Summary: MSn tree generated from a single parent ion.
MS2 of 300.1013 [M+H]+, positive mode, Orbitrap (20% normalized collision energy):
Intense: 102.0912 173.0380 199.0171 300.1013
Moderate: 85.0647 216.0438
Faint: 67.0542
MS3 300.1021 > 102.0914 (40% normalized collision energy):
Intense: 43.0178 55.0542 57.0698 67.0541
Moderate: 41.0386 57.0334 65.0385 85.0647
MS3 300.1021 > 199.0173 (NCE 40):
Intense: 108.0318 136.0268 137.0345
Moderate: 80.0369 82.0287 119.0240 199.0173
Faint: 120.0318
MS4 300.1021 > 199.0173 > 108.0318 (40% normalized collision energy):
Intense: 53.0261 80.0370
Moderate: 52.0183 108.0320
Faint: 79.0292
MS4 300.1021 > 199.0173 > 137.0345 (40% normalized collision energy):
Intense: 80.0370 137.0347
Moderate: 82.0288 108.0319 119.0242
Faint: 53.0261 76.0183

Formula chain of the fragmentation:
C12H18N3O4S+ -(C7H6N2O3S)-> C5H12NO+
C12H18N3O4S+ -(C5H11NO)-> C7H7N2O3S+ -(C2H3O2S)-> C5H4N2O+
C12H18N3O4S+ -(C5H11NO)-> C7H7N2O3S+ -(CH2OS)-> C6H5N2O2+
Q: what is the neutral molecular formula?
C12H17N3O4S
SMILES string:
CS(=O)(=O)c1ccc(NC(=O)NC2CCOCC2)cn1
